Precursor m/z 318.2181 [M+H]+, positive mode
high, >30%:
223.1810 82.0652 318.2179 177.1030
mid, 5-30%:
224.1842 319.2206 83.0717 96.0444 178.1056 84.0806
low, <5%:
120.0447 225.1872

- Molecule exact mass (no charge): 317.2103
- Proposed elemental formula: C18H27N3O2
- What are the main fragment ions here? 223.1810 C13H23N2O+; 177.1030 C10H13N2O+; 96.0444 C5H6NO+; 84.0806 C5H10N+; 82.0652 C5H8N+
- Ring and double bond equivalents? 7
- Tentative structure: O=C(CN1CCC(Oc2cccnc2)C1)NCC1CCCCC1
- Instrument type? Bruker timsTOF Pro 2
- Which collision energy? 20/40/60 eV combined
- Collision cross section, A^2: 183.1
